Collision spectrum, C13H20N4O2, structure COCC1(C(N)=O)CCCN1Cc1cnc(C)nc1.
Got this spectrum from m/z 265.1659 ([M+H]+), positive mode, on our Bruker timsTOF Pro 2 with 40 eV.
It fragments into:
80.050;60, 82.066;5, 107.061;100, 109.076;5, 114.092;19, 123.093;3, 220.145;18.
